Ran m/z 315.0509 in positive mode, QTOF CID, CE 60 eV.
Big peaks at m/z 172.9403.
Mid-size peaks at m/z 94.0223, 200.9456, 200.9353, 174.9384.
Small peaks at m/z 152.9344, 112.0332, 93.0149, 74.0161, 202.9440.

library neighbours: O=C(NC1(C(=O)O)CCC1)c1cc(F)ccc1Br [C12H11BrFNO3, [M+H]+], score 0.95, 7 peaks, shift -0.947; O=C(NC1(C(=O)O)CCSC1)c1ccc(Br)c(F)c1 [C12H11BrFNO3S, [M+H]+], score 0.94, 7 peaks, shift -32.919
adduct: [M+H]+
formula: C13H16BrFN2O
fragments: 200.9353 C7H3BrFO+; 172.9403 C6H3BrF+; 94.0223 C6H3F+
smiles: NCC1CCN(C(=O)c2cc(F)ccc2Br)CC1
